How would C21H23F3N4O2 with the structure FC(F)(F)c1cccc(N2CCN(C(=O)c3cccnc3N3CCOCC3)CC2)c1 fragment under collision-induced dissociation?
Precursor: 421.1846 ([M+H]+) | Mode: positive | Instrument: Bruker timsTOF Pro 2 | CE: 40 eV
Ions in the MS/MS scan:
strong (>30%): 145.0765 161.0715 191.0818
medium (5-30%): 133.0762 163.0854 173.0716
weak (<5%): 92.0497 119.0607 135.0921 147.0556
Collision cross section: 201.2
